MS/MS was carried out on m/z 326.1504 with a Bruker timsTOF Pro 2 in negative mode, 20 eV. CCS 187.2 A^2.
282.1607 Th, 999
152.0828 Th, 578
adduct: [M-H]-
formula: C18H21N3O3
rdbe: 10
smiles: C1Cc2ccccc2CC1CC(=O)NC(C(=O)O)c1ccnn1C
